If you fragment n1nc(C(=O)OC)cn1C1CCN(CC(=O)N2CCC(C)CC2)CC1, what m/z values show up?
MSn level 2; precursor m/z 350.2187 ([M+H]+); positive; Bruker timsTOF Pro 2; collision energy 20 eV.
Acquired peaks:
96.081:33 98.097:10 112.112:8 169.134:5 183.150:2 195.113:5 221.166:9 223.119:13 223.181:89 350.219:100
